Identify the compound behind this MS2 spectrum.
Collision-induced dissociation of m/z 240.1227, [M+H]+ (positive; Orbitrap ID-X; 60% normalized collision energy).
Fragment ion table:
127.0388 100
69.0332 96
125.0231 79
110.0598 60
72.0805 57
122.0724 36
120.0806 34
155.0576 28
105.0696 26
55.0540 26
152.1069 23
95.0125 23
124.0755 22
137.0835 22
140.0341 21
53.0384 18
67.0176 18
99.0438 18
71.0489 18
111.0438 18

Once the [M+H]+ adduct is accounted for, M = 240.1227 - 1.0073 = 239.1154 Da.
5 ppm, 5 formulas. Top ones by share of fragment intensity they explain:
C10H19F2NOS -0.5 ppm, 60%
C12H17NO4 -1.4 ppm, 100%
C7H18ClN5O2 +2.2 ppm, 23%
C6H18N5O3P +2.9 ppm, 57%
C13H18FNS +4.3 ppm, 22%
Anyone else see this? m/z 95.0125 fits C5H3O2+ from C12H17NO4 but nothing from C10H19F2NOS.
With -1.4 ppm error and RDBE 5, C12H17NO4 fits the fragments better than the alternatives.
Candidate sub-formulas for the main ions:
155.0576 C7H9NO3+, loss of C5H9O
127.0388 C6H7O3+, loss of C6H11NO
125.0231 C6H5O3+, loss of C6H13NO
122.0724 C8H10O+, loss of C4H8NO3
120.0806 C8H10N+, loss of C4H8O4
110.0598 C6H8NO+, loss of C6H10O3
105.0696 C8H9+, loss of C4H9NO4
72.0805 C4H10N+, loss of C8H8O4
69.0332 C4H5O+, loss of C8H13NO3
Substructures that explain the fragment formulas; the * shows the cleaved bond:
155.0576 *NC(*)c1cc(OC)cc(=O)o1
127.0388 *c1cc(OC)cc(=O)o1
125.0231 *c1cc(OC)cc(=O)o1
72.0805 *NC(*)C(C)C
Assign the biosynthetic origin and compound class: Polyketides > Cyclic polyketides
So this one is Campyrone C, C12H17NO4, with SMILES COc1cc(C(NC(C)=O)C(C)C)oc(=O)c1.
